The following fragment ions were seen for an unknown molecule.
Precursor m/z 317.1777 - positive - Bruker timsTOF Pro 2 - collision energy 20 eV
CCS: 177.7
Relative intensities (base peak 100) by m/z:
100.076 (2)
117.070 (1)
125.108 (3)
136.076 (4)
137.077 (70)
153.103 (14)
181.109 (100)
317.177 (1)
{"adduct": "[M+H]+", "precursor_ion": "C17H22FN4O+", "formula": "C17H21FN4O", "groups": "lactam; benzene ring; aryl fluoride", "smiles": "Cc1cc(F)ccc1C(C)n1cc(CN2CCCCC2=O)nn1"}
